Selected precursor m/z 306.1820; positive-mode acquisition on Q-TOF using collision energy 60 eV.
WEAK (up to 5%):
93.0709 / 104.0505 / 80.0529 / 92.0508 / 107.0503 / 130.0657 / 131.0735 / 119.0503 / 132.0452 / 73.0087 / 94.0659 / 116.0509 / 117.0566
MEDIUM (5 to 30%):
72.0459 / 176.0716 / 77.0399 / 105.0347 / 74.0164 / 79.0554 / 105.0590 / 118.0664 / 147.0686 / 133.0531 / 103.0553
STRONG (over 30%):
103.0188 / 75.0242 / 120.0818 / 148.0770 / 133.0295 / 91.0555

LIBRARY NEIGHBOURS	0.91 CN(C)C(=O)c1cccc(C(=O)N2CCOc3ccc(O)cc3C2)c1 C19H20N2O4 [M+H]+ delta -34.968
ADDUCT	[M+H]+
CANDIDATE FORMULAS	C16H23N3O3 (+2.6 ppm), C14H25F2N3S (+3.3 ppm), C11H24ClN7O (+5.4 ppm); 15 CHNOPSFCl formulas within 10 ppm
FORMULA	C16H23N3O3
SMILES	CN(C)C(=O)c1cccc(C(=O)N2CC(O)C(N(C)C)C2)c1
